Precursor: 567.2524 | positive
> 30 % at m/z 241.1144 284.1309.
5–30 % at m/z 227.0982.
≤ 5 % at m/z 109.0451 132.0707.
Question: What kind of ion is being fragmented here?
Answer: [2M+H]+
Question: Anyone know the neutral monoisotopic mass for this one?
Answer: 283.1233
Question: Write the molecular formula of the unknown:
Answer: C15H14FN5
Question: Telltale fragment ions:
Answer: 109.0451 = fluorobenzyl
Question: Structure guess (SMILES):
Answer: Cn1nnnc1-c1cccc(NCc2cccc(F)c2)c1
Question: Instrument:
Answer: Bruker timsTOF Pro 2
Question: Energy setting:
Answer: 20/40/60 eV combined
Question: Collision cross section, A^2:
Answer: 224.2
